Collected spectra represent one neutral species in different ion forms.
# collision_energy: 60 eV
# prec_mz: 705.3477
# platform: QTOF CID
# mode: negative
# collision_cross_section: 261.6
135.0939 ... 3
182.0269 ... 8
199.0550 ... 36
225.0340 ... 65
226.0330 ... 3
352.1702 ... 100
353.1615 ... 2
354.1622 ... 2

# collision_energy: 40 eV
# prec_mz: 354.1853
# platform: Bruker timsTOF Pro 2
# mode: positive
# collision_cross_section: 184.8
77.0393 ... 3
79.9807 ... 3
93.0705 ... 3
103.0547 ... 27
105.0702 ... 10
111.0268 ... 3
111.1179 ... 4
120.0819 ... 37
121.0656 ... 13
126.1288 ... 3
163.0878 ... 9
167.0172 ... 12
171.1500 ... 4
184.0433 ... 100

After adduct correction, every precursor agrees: 353.1775 from 705.3477 as [2M-H]-, 353.1780 from 354.1853 as [M+H]+.
FORMULA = C17H27N3O3S
FRAGMENTS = from the [M+H]+ precursor, 184.0433 C8H10NO2S+; 167.0172 C8H7O2S+; 121.0656 C8H9O+; 120.0819 C8H10N+; 103.0547 C8H7+
SMILES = CC(NC(=O)NC1CCCCCCC1)c1cccc(S(N)(=O)=O)c1
